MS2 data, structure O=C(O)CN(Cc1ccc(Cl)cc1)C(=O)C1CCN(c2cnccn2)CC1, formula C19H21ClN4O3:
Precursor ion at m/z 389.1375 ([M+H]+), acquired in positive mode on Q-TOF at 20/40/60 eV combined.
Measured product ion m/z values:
            Ion m/z  relative abundance               label
           190.0983                 100          C10H12N3O+
           389.1380                  69       C19H22ClN4O3+
           125.0159                  57             C7H6Cl+
           108.0562                  54             C5H6N3+
           162.1034                  42            C9H12N3+
           134.0719                  15             C7H8N3+
           208.1087                   6
           172.0875                   5           C10H10N3+
           160.0878                   4            C9H10N3+
            81.0457                   4             C4H5N2+
            79.0300                   3             C4H3N2+
            89.0394                   3               C7H5+
